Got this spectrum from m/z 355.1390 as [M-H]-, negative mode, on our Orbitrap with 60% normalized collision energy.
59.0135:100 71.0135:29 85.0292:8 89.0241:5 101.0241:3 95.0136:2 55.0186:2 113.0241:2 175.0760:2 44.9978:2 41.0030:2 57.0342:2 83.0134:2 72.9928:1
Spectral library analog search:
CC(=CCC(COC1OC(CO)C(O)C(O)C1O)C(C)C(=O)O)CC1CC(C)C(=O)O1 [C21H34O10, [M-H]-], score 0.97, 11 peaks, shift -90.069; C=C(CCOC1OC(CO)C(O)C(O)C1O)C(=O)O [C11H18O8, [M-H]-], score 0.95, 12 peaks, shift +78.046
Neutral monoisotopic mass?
356.1471
Possible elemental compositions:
C17H24O8 (-2.4 ppm), C13H29ClN4OS2 (-2.4 ppm), C19H18F2N4O (+4.0 ppm), C21H24O3S (+4.7 ppm), C18H28O3S2 (-4.8 ppm); 38 CHNOPSFCl formulas within 5 ppm
Formula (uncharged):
C17H24O8
Q: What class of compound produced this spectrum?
Fatty Acyls / Fatty acyl glycosides
Structural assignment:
O=C(O)CC(CCc1ccccc1)OC1OC(CO)C(O)C(O)C1O
Family-level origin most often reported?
Lamiaceae
